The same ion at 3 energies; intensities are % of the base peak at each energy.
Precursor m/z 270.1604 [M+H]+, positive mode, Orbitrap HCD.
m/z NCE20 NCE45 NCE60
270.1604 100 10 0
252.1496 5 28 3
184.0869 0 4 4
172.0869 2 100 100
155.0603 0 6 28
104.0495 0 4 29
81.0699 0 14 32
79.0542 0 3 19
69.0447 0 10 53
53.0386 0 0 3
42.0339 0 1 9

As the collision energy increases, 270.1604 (C16H20N3O+) gives way to 172.0869 (C10H10N3+) as the dominant ion.
Fragments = 252.1496 C16H18N3+, 172.0869 C10H10N3+, 155.0603 C10H7N2+, 81.0699 C6H9+, 79.0542 C6H7+
Formula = C16H19N3O
Name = (1S,2S)-2-[(2-phenylpyrimidin-4-yl)amino]cyclohexan-1-ol
Smiles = OC1CCCCC1Nc1ccnc(-c2ccccc2)n1
